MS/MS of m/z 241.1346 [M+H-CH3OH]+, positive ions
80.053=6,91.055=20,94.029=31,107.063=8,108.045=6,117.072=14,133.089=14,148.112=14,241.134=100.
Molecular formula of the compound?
C16H20N2O2
Fragmentation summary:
148.112 C10H14N+; 133.089 C9H11N+; 117.072 C9H9+; 108.045 C6H6NO+; 94.029 C5H4NO+; 91.055 C7H7+
What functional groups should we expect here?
amide; methoxy; benzene ring
Structure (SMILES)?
COCC(Cc1ccccc1)N(C)C(=O)c1ccc[nH]1
Structure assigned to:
N-(1-methoxy-3-phenylpropan-2-yl)-N-methyl-1H-pyrrole-2-carboxamide
Which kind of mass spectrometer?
Bruker timsTOF Pro 2
Collision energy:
stepped 20/40/60 eV
Collision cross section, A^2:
151.0
